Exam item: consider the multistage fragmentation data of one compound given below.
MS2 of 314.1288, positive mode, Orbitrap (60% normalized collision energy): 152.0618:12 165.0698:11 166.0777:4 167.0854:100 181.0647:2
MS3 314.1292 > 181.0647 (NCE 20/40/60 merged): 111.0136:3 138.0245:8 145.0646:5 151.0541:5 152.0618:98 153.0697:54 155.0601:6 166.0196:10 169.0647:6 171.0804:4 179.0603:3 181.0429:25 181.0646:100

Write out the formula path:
C20H16N3O+ -(C7H7N3)-> C13H9O+
Which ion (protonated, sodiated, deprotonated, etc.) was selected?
[M+H]+
Which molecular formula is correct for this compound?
C20H15N3O
Which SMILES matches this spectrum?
O=C(Cn1nnc2ccccc21)c1ccc(-c2ccccc2)cc1
